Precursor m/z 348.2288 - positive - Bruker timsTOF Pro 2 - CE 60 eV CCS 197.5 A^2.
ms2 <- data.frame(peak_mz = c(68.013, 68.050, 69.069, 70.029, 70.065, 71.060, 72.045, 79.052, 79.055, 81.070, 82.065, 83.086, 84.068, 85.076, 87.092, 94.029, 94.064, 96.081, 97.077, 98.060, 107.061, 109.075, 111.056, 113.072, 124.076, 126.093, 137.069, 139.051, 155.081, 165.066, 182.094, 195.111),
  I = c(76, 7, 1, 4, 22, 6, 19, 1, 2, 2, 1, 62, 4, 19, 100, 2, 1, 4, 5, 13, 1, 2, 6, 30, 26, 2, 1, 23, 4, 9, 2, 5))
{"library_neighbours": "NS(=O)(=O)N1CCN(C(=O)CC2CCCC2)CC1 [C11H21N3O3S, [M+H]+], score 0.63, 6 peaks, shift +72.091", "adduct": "[M+H]+", "candidate_formulas": "C12H29N9OS (-0.2 ppm), C19H29N3O3 (+1.8 ppm), C9H27F2N9O3 (+3.0 ppm), C17H26FN7 (-5.3 ppm), C14H29F4N3O2 (+5.6 ppm); 20 CHNOPSFCl formulas within 10 ppm", "formula": "C19H29N3O3", "fragments": "87.092 C4H11N2+; 83.086 C6H11+; 68.013 C3H2NO+", "name": "1-{4-[3-(butan-2-yl)-1,2-oxazole-5-carbonyl]piperazin-1-yl}-2-cyclopentylethan-1-one", "smiles": "CCC(C)c1cc(C(=O)N2CCN(C(=O)CC3CCCC3)CC2)on1"}
